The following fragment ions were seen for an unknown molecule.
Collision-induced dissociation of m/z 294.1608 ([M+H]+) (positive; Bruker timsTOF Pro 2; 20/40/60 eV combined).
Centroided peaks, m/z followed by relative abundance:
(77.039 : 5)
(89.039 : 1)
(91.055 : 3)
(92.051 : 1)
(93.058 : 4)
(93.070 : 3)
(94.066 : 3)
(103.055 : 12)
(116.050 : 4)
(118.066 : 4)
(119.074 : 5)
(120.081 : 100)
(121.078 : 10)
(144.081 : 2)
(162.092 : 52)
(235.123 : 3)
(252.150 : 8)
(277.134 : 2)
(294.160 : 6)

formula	C18H19N3O
smiles	CC(=O)Nc1ccc(CCNCc2cccc(C#N)c2)cc1
